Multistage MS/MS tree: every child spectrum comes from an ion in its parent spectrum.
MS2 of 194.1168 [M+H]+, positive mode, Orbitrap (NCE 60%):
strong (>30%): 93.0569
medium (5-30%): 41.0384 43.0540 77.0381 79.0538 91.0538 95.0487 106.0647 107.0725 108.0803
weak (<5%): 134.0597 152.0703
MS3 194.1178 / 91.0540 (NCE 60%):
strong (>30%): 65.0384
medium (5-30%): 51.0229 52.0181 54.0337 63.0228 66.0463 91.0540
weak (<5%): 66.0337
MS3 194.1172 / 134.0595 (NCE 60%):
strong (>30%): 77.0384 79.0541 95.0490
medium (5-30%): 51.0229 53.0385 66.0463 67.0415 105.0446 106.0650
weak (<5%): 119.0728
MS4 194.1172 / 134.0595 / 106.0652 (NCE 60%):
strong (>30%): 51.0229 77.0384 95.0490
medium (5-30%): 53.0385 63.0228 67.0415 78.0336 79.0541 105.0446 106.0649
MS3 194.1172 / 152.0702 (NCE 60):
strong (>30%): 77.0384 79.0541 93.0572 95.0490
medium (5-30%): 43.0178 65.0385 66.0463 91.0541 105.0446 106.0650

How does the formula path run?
C11H16NO2+, minus C4H9NO2 gives C7H7+
C11H16NO2+, minus C3H8O gives C8H8NO+, minus CO gives C7H8N+
C11H16NO2+, minus C3H6 gives C8H10NO2+
Which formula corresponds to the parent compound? C11H15NO2
Suggested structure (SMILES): Cc1c(NC(C)C)cccc1C(=O)O
Q: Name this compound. 2-methyl-3-[(propan-2-yl)amino]benzoic acid
